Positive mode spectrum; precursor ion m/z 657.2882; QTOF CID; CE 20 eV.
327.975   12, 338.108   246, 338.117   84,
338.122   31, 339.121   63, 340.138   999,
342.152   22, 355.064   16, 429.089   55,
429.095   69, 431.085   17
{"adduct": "[2M+Na]+", "formula": "C15H19N5O3"}
